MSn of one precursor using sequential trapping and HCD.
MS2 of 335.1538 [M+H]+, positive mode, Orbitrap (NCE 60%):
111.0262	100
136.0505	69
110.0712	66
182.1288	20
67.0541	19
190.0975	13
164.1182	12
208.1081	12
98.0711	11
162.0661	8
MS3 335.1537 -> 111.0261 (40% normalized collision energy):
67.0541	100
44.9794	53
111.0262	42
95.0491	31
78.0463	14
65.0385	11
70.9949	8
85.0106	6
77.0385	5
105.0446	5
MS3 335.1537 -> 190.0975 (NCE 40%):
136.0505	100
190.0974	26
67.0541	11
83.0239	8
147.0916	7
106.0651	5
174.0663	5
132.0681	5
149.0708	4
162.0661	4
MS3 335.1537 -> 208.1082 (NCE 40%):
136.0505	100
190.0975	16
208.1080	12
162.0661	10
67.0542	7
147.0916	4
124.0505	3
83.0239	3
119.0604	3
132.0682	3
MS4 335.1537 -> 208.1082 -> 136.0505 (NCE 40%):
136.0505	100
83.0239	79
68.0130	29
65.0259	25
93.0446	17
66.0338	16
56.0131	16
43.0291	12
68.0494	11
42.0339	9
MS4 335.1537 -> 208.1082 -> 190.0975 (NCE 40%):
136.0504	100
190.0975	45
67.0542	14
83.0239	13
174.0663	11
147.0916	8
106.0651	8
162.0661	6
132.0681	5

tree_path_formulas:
C16H23N4O2S+ -(C10H16N4O2)-> C6H7S+
C16H23N4O2S+ -(C6H11NOS)-> C10H12N3O+
C16H23N4O2S+ -(C6H9NS)-> C10H14N3O2+ -(C4H8O)-> C6H6N3O+
C16H23N4O2S+ -(C6H9NS)-> C10H14N3O2+ -(H2O)-> C10H12N3O+
FORMULA: C16H22N4O2S
SMILES: CC(NC(=O)Nc1cc(C2CCCOC2)nn1C)c1cccs1
